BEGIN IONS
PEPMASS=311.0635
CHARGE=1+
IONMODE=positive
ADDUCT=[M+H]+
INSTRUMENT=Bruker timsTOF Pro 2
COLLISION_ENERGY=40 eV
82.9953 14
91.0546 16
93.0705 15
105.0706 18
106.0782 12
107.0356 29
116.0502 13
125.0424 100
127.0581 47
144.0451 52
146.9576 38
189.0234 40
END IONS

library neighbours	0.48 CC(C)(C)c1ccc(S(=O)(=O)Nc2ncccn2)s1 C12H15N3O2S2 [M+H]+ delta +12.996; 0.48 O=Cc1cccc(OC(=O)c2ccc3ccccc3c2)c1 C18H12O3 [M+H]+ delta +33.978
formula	C12H14N4O2S2
fragments	146.9576 C4H3O2S2+, 127.0581 C7H11S+, 125.0424 C7H9S+
smiles	CC(C)(C)c1ccc(S(=O)(=O)Nc2[nH]ncc2C#N)s1
name	5-tert-butyl-N-(4-cyano-1H-pyrazol-5-yl)thiophene-2-sulfonamide
